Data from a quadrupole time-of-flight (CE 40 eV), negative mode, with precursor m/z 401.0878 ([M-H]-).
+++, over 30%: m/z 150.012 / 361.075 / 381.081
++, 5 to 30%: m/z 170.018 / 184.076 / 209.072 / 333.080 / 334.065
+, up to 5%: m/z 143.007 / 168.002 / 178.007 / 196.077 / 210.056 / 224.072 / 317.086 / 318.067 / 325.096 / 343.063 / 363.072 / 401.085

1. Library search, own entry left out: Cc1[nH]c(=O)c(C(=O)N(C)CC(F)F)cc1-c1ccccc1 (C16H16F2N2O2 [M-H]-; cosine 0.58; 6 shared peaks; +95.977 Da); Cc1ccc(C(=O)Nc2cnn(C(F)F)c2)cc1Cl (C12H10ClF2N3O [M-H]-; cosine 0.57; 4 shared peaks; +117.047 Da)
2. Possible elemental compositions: C21H17ClF2N2O2 (+1.0 ppm), C15H28Cl2N2O2S2 (-4.6 ppm), C10H20F5N4O3PS (+9.2 ppm); 218 CHNOPSFCl formulas within 10 ppm
3. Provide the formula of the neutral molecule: C21H17ClF2N2O2
4. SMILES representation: Cc1[nH]c(=O)c(C(=O)NCC(F)(F)c2ccc(Cl)cc2)cc1-c1ccccc1
5. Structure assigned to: N-[2-(4-chlorophenyl)-2,2-difluoroethyl]-6-methyl-2-oxo-5-phenyl-1,2-dihydropyridine-3-carboxamide
